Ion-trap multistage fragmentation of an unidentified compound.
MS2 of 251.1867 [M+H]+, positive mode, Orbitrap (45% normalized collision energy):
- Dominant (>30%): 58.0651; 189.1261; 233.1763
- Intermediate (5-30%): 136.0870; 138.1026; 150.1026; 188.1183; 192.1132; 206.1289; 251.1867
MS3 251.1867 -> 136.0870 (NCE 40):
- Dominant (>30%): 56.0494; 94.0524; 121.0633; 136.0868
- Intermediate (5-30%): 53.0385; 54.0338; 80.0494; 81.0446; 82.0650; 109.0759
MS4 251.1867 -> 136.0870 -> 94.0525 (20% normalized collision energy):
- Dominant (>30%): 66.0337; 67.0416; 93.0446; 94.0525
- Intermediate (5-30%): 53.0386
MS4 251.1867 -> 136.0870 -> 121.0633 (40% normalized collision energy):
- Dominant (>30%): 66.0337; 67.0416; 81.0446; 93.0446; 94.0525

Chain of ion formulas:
C13H23N4O+ -(C6H13NO)-> C7H10N3+ -(C2H4N)-> C5H6N2+
C13H23N4O+ -(C6H13NO)-> C7H10N3+ -(CH3)-> C6H7N3+
1. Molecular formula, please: C13H22N4O
2. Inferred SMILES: N(C)(C)CC1(O)CCN(c2cc(CC)ncn2)C1
